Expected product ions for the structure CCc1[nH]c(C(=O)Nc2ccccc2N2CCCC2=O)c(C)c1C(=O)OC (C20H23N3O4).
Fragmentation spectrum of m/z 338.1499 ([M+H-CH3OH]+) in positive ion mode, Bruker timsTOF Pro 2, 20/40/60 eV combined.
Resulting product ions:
strong (>30%): 162.0557 [C9H8NO2+]
medium (5-30%): 77.0386 [C6H5+] 79.0183 79.0545 [C6H7+] 106.0658 [C7H8N+] 134.0605 [C8H8NO+] 320.1414 [C19H18N3O2+] 338.1499 [C19H20N3O3+]
weak (<5%): 159.0919 [C10H11N2+]
CCS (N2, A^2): 175.4
